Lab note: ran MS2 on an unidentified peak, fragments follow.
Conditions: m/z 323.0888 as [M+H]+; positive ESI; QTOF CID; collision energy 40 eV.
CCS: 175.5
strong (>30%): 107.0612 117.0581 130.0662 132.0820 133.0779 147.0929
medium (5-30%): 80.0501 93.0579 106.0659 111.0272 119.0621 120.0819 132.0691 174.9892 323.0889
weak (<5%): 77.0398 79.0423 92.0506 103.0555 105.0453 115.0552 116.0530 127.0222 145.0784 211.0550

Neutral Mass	322.0810
Precursor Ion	C15H19N2O2S2+
Fragments	147.0929 C9H11N2+, 132.0820 C9H10N+, 130.0662 C9H8N+, 117.0581 C8H7N+, 107.0612 C6H7N2+
Formula	C15H18N2O2S2
Rdbe	8
Groups	sulfonamide; pyridine; thiophene
Smiles	Cc1cc(S(=O)(=O)NC(c2cccnc2)C2CC2)c(C)s1
